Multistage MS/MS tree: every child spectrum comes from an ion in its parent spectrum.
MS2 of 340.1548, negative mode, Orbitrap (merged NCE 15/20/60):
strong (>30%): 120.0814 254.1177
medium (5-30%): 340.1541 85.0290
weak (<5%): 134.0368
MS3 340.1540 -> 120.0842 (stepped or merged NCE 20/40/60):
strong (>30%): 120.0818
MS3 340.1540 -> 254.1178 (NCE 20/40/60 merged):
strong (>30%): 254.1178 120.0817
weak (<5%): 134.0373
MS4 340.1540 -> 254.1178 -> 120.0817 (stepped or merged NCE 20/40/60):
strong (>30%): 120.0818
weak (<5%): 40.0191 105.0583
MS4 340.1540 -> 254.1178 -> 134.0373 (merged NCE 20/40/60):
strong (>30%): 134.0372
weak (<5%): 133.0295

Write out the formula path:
C20H22NO4- -(C4H6O2)-> C16H16NO2- -(C8H6O2)-> C8H10N-
C20H22NO4- -(C4H6O2)-> C16H16NO2- -(C8H10N)-> C8H6O2-
Question: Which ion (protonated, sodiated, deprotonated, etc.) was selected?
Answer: [M-H]-
Question: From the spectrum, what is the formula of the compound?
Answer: C20H23NO4
Question: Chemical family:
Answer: Benzenoids > Benzene and substituted derivatives > Phenoxyacetic acid derivatives
Question: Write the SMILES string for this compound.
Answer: Cc1cc(C)cc(NC(=O)Cc2ccc(OC(C)(C)C(=O)O)cc2)c1
Question: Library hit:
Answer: Efaproxiral
